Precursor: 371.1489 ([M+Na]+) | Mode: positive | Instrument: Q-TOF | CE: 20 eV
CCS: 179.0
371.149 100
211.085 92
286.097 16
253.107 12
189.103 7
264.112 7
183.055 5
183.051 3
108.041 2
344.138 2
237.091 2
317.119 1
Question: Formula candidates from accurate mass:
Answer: C11H22FN8O2P (+2.7 ppm), C20H20N4O2 (+3.0 ppm), C11H23F3N4O5 (-6.8 ppm), C9H26ClFN8OS (-7.5 ppm), C12H27F2N2O5P (-8.3 ppm); 60 CHNOPSFCl formulas within 10 ppm
Question: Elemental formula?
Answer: C20H20N4O2
Question: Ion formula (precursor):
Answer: C20H20N4NaO2+
Question: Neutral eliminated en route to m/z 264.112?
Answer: C4H6NNaO
Question: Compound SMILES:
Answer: c1ccccc1Cc1nc(CNc2ccc(NC(=O)C3CC3)cc2)no1
